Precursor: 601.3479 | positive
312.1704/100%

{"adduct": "[2M+Na]+", "formula": "C16H23N3O2", "smiles": "COc1cc(CCNC(=O)C2NCC23CCCC3)ccn1", "name": "N-[2-(2-methoxypyridin-4-yl)ethyl]-2-azaspiro[3.4]octane-1-carboxamide", "instrument": "Bruker timsTOF Pro 2", "collision_energy": "40 eV", "ccs": "238.4"}
